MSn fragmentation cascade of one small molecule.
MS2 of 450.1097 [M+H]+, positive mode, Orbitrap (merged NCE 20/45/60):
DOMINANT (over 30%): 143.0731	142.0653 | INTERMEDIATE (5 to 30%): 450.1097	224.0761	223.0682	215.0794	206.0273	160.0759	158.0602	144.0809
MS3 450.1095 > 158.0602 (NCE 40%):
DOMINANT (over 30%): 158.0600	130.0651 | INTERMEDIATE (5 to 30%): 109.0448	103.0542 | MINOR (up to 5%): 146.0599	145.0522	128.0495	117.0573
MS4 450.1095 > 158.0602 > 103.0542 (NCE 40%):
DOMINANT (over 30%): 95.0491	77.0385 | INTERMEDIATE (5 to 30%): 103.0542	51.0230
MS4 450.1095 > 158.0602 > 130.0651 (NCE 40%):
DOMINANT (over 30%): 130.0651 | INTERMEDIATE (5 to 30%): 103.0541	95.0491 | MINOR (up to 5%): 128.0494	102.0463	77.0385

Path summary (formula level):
C21H19F3N3O3S+ -(C11H11F3N2O2S)-> C10H8NO+ -(C2HNO)-> C8H7+
C21H19F3N3O3S+ -(C11H11F3N2O2S)-> C10H8NO+ -(CO)-> C9H8N+
Question: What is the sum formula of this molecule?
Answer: C21H18F3N3O3S
Question: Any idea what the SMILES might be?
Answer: Cc1ccc2ncccc2c1S(=O)(=O)N1CCNC(=O)C1c1ccc(C(F)(F)F)cc1
